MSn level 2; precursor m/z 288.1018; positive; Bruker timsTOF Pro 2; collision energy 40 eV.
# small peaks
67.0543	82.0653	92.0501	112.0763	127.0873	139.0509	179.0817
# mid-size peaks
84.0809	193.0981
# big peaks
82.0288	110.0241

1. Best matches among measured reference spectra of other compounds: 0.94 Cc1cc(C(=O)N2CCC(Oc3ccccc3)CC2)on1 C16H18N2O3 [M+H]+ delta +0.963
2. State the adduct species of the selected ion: [M+H]+
3. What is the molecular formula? C11H17N3O4S
4. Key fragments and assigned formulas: 193.0981 C10H13N2O2+; 139.0509 C6H7N2O2+; 110.0241 C5H4NO2+; 84.0809 C5H10N+; 82.0288 C4H4NO+
5. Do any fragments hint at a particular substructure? 84.0809 = tetrahydropyridinium (piperidine type)
6. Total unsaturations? 5
7. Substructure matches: amide, sulfonamide, piperidine
8. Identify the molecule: N-[1-(3-methyl-1,2-oxazole-5-carbonyl)piperidin-3-yl]methanesulfonamide
9. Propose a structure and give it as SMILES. Cc1cc(C(=O)N2CCCC(NS(C)(=O)=O)C2)on1
